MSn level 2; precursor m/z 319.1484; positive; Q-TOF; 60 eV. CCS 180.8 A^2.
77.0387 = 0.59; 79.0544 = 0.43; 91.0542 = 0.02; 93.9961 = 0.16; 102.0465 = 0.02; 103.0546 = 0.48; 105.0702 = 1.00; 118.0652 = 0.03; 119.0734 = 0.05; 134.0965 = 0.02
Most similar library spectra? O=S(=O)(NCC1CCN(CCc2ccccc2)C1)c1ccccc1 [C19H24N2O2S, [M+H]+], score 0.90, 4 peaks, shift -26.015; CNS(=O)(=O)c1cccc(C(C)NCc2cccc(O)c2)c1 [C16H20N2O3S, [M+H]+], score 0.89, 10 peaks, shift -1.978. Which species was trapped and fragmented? [M+H]+. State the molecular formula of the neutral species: C17H22N2O2S. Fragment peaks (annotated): 105.0702 C8H9+, 103.0546 C8H7+, 77.0387 C6H5+. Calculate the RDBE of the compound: 8. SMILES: CNS(=O)(=O)c1cccc(C(C)NCc2cccc(C)c2)c1.
